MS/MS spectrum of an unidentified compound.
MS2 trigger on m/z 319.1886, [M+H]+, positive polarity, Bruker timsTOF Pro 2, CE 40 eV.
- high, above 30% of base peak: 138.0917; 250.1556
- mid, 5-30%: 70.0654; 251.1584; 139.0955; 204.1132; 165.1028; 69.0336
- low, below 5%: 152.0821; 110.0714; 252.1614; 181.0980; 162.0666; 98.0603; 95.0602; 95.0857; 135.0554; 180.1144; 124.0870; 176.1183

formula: C15H22N6O2
smiles: CC(C)c1nc(C2CCCN2C(=O)CCCn2cncn2)no1
